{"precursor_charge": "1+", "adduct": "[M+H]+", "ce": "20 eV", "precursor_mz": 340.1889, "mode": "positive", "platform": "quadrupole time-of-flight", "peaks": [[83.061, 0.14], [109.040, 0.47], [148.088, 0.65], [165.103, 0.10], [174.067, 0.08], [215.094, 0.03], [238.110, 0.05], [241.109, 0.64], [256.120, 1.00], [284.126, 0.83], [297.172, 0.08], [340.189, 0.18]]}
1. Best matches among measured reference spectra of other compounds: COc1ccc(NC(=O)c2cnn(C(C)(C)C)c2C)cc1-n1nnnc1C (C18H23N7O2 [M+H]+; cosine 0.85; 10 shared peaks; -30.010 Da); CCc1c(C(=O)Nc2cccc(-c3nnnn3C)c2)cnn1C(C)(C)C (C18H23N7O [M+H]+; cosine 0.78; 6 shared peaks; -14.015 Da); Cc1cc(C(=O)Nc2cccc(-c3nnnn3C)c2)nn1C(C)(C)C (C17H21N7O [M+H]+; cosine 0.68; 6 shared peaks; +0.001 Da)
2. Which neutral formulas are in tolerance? C14H22FN7O2 (-0.8 ppm), C17H21N7O (+2.6 ppm), C13H27ClFN5O2 (-6.2 ppm); 33 CHNOPSFCl formulas within 10 ppm
3. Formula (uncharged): C17H21N7O
4. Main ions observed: 284.126 C13H14N7O+; 165.103 C9H13N2O+; 148.088 C8H10N3+; 109.040 C5H5N2O+; 83.061 C4H7N2+
5. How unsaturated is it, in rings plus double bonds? 11
6. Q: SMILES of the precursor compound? Cc1nn(C(C)(C)C)cc1C(=O)Nc1cccc(-n2nnnc2C)c1
